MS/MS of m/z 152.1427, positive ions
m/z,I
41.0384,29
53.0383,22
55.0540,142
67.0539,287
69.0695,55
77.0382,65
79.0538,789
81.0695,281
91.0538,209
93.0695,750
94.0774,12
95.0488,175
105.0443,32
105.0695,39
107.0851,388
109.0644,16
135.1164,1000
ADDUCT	[M+H]+
FORMULA	C10H17N
PRECURSOR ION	C10H18N+
FRAGMENTS	135.1164 C10H15+, 107.0851 C8H11+, 93.0695 C7H9+, 81.0695 C6H9+, 79.0538 C6H7+
NEUTRAL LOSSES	H3N (ammonia) to 135.1164
CLASS	Organonitrogen compounds / Amines
GROUPS	primary amine
SMILES	NC12CC3CC(CC(C3)C1)C2
NAME	amantadine
INSTRUMENT	Orbitrap ID-X
COLLISION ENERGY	NCE 60
